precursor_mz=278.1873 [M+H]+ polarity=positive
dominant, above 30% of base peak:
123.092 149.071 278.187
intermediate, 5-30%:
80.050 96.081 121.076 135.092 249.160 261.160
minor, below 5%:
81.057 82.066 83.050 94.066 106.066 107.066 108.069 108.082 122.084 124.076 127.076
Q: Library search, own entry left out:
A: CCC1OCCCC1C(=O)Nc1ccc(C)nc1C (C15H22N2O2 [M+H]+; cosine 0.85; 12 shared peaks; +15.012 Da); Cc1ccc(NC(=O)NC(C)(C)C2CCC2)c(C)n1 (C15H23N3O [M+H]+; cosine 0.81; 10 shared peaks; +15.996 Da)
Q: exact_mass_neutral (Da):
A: 277.1790
Q: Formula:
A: C15H23N3O2
Q: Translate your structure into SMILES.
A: Cc1ccc(NC(=O)C(CN)C2CCOCC2)c(C)n1
Q: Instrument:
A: Bruker timsTOF Pro 2
Q: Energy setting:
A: 20/40/60 eV combined
